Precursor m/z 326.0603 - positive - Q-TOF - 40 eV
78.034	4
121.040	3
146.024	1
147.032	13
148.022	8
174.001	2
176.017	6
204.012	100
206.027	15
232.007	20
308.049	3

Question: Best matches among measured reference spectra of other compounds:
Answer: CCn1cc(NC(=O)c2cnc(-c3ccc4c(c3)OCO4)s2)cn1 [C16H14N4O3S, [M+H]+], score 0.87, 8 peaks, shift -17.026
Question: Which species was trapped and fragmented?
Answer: [M+H]+
Question: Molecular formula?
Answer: C16H11N3O3S
Question: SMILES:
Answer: c1ccnc(NC(=O)c2cnc(-c3ccc4c(c3)OCO4)s2)c1
